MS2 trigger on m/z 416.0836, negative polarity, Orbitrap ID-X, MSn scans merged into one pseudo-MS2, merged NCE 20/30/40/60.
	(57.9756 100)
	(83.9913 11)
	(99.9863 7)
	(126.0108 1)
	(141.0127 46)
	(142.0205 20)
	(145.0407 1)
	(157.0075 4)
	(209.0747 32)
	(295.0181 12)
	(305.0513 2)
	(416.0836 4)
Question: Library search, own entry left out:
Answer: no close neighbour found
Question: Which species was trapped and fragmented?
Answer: [M-H]-
Question: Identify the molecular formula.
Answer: C20H20ClN3O3S
Question: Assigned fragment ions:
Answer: 209.0747 C10H13N2OS-; 141.0127 C5H5N2OS-; 57.9756 CNS-
Question: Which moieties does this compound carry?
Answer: imide; methoxy; benzene ring; aryl chloride
Question: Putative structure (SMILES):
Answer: CNC(=S)N(Cc1ccc(OC)cc1)C1CC(=O)N(c2ccc(Cl)cc2)C1=O
Question: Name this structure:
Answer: N-[1-(4-chlorophenyl)-2,5-dioxo-3-pyrrolidinyl]-N-(4-methoxybenzyl)-N'-methylthiourea
